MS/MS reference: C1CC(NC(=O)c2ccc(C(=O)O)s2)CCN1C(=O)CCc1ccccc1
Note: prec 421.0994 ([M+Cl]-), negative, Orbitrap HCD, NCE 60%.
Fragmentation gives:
{"x": [41.9981, 49.0079, 56.9799, 61.9879, 82.9955, 124.9935, 125.0714, 126.0013, 131.0496, 148.0761, 209.0746, 341.1322],
 "RelativeIntensity": [4, 31, 100, 3, 72, 2, 5, 33, 2, 3, 5, 6]}
